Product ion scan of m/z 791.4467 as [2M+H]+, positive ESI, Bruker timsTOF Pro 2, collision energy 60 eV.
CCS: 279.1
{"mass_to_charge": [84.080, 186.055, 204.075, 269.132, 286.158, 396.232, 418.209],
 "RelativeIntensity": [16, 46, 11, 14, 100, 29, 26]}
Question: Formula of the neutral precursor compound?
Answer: C23H29N3O3
Question: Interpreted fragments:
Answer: 204.075 C10H10N3O2+; 186.055 C11H8NO2+; 84.080 C5H10N+
Question: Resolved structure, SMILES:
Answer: Cc1nc(C(=O)N2CCC(NC(=O)CC3CCCC3)CC2)c(-c2ccccc2)o1
